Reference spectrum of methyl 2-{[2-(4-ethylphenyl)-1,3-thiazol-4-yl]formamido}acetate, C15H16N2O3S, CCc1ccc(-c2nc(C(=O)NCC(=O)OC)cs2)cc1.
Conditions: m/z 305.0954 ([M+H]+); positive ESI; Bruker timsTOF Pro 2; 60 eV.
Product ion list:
mz,intensity
116.050,1.000
188.054,0.498
144.081,0.406
160.022,0.306
117.071,0.236
156.081,0.151
131.073,0.149
115.055,0.137
133.011,0.130
149.042,0.126
173.030,0.106
216.048,0.102
103.055,0.100
141.058,0.100
127.055,0.098
161.043,0.094
